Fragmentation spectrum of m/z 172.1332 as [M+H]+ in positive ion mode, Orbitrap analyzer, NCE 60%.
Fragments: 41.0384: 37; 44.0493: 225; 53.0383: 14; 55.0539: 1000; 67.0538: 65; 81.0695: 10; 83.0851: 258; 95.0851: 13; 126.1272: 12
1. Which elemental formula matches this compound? C9H17NO2
2. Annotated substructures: carboxylic acid, primary amine
3. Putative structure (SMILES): NC(CC1CCCCC1)C(=O)O
